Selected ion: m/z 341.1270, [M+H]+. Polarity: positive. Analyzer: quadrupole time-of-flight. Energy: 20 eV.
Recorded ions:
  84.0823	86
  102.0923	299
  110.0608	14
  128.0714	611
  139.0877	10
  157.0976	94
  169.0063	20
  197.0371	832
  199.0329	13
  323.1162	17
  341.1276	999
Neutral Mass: 340.1190
Precursor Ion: C16H22ClN2O4+
Fragments: 197.0371 C10H10ClO2+; 157.0976 C7H13N2O2+; 128.0714 C6H10NO2+; 102.0923 C5H12NO+; 84.0823 C5H10N+
Diagnostic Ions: 84.0823 = tetrahydropyridinium (piperidine type)
Formula: C16H21ClN2O4
Rdbe: 7
Groups: alcohol, urea, benzene ring, piperidine, aryl chloride
Smiles: O=C(NCc1cc(Cl)c2c(c1)OCCCO2)N1CCC(O)CC1
